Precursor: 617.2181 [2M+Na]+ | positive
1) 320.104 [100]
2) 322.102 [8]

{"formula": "C13H19N3O3S", "instrument": "Bruker timsTOF Pro 2", "collision_energy": "20 eV", "ccs": "235.8"}
